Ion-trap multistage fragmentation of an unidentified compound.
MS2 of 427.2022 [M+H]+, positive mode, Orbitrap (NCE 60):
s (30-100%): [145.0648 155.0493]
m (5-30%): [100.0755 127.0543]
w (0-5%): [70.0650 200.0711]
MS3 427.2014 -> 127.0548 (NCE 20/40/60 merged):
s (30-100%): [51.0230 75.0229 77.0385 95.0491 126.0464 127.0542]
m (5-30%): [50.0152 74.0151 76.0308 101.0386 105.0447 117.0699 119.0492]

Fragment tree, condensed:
C27H27N2O3+ -(C17H20N2O3)-> C10H7+
FORMULA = C27H26N2O3
CLASS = Naphthoylindoles
SMILES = Cc1c(C(=O)c2cccc3ccccc23)c2cccc3c2n1C(CN1CCOCC1)CO3
